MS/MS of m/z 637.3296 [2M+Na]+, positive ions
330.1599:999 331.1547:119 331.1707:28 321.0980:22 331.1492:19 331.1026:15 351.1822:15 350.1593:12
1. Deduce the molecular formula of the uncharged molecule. C16H22FN3O2
2. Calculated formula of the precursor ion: C32H44F2N6NaO4+
3. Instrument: Bruker timsTOF Pro 2
4. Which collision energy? 20 eV
5. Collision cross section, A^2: 252.7
